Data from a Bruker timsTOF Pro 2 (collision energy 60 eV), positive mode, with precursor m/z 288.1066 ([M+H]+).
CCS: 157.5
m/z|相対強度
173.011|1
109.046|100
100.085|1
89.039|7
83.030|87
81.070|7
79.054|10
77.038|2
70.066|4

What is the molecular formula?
C13H18FNO3S
Substructures:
sulfonamide, benzene ring, aryl fluoride
Please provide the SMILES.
Cc1cc(F)ccc1S(=O)(=O)NC(C)C1CCCO1
Title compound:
4-fluoro-2-methyl-N-[1-(oxolan-2-yl)ethyl]benzene-1-sulfonamide
